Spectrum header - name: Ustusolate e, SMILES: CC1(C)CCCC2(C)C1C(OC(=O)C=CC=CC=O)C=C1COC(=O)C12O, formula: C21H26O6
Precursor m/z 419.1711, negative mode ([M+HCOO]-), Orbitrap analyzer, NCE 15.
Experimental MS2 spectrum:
strong (>30%): 44.998 [CHO2-] 125.024 [C6H5O3-]
medium (5-30%): 81.034 [C5H5O-] 419.168
weak (<5%): 263.127 [C15H19O4-]
